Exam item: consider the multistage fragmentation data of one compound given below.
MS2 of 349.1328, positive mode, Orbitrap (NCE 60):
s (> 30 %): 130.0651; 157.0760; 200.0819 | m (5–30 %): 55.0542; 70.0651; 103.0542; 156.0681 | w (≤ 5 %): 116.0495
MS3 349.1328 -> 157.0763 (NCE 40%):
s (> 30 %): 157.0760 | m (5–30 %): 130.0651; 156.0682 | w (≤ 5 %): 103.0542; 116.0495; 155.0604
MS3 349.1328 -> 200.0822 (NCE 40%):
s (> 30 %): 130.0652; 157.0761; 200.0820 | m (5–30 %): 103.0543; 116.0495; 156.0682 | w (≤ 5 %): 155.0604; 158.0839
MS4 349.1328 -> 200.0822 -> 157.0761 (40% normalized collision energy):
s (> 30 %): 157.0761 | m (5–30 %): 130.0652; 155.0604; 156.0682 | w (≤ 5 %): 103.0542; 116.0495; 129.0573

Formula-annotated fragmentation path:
C16H21N4O3S+ -(C6H12N2O3S)-> C10H9N2+
C16H21N4O3S+ -(C5H11NO2S)-> C11H10N3O+ -(CHNO)-> C10H9N2+
Adduct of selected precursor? [M+H]+. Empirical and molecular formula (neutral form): C16H20N4O3S. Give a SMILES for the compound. c1nccn1-c1ccccc1CNC(=O)N(C)C1CCS(=O)(=O)C1.
